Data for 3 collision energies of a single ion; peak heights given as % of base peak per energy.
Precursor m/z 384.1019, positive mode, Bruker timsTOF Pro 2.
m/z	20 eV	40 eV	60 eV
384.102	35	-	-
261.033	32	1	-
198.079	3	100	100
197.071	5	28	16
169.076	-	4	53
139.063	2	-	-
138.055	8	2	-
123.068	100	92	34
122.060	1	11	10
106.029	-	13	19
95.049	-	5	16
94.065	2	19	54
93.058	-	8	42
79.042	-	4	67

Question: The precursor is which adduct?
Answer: [M+H]+
Question: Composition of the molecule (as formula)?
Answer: C19H17N3O4S
Question: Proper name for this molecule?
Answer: N-{4-[(3-methoxyphenyl)sulfamoyl]phenyl}pyridine-4-carboxamide
Question: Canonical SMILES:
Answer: COc1cccc(NS(=O)(=O)c2ccc(NC(=O)c3ccncc3)cc2)c1
